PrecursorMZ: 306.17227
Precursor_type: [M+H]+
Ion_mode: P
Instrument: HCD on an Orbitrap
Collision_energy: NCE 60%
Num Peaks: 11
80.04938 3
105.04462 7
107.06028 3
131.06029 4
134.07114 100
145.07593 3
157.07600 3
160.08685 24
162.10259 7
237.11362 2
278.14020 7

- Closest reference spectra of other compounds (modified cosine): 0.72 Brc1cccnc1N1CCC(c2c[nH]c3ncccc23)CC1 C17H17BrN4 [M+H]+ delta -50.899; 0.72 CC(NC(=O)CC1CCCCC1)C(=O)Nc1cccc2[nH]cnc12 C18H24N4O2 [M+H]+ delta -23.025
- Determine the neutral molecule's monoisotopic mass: 305.1640
- Which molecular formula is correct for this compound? C18H19N5
- Peak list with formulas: 278.14020 C16H16N5+, 162.10259 C9H12N3+, 160.08685 C9H10N3+, 134.07114 C7H8N3+, 105.04462 C6H5N2+
- Give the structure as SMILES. c1ccc2c(c1)ncn2C1CN(c2cc(C3CCC3)ncn2)C1
